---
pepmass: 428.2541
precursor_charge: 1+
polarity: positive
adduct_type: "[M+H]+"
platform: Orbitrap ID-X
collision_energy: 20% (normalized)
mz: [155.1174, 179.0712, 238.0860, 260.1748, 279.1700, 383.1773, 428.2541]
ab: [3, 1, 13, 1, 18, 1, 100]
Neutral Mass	427.2471
Candidate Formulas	C22H35F2N3OS (-0.2 ppm), C24H33N3O4 (-0.7 ppm), C19H34ClN7O2 (+1.3 ppm), C18H39Cl2N5O2 (-2.9 ppm); 35 CHNOPSFCl formulas within 5 ppm
Formula	C24H33N3O4
Fragments	279.1700 C15H23N2O3+; 155.1174 C8H15N2O+
Class	Anisoles
Groups	amide, alcohol, methoxy, tertiary amine, benzene ring, piperazine
Name	ranolazine
Smiles	COc1ccccc1OCC(O)CN1CCN(CC(=O)Nc2c(C)cccc2C)CC1
